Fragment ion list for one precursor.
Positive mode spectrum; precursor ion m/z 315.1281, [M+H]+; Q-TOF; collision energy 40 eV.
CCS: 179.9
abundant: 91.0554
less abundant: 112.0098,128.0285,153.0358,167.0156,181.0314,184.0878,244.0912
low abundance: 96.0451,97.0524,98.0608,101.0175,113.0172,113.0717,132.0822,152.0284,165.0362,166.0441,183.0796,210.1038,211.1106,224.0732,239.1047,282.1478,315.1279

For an [M+H]+ ion, the uncharged species has mass 315.1281 - 1.0073 = 314.1208 Da.
Entry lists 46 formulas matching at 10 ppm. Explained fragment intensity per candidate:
C10H17F3N4O4 +2.0 ppm, 88%
C16H18N4OS +2.2 ppm, 99%
C15H20ClFN2O2 +3.5 ppm, 91%
C14H20FN2O3P +4.0 ppm, 89%
C11H18F4N4S +6.3 ppm, 91%
Second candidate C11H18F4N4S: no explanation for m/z 98.0608. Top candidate C16H18N4OS: C5H8NO+.
With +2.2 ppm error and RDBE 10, C16H18N4OS fits the fragments better than the alternatives.
Fragment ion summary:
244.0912 C13H14N3S+, loss of C3H5NO
181.0314 C7H7N3OS+, loss of C9H12N
167.0156 C6H5N3OS+, loss of C10H14N
152.0284 C6H6N3S+, loss of C10H13NO
128.0285 C4H6N3S+, loss of C12H13NO
112.0098 C4H4N2S+, loss of C12H15N2O
91.0554 C7H7+, loss of C9H12N4OS; benzyl/tropylium
For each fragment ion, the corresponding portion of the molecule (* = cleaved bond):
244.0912 *CC(*)Nc1cncc(SCc2ccccc2)n1
128.0285 *Nc1cncc(S*)n1
112.0098 *Sc1cncc(*)n1
91.0554 *Cc1ccccc1
Structure: CN1CCC(Nc2cncc(SCc3ccccc3)n2)C1=O (C16H18N4OS).
